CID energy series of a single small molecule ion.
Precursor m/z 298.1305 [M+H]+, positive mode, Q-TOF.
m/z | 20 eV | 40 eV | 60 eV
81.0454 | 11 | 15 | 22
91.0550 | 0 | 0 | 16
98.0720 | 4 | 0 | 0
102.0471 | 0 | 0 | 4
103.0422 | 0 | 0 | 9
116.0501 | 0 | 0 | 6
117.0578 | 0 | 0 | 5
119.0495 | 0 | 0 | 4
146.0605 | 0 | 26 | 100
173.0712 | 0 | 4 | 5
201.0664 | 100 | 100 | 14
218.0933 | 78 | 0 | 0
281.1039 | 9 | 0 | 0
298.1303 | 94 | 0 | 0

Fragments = 218.0933 C11H12N3O2+, 201.0664 C11H9N2O2+, 91.0550 C7H7+, 81.0454 C4H5N2+
Formula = C15H15N5O2
Name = N-[(1H-imidazol-2-yl)methyl]-3-(4-methoxyphenyl)-1H-pyrazole-5-carboxamide
Smiles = COc1ccc(-c2cc(C(=O)NCc3ncc[nH]3)[nH]n2)cc1
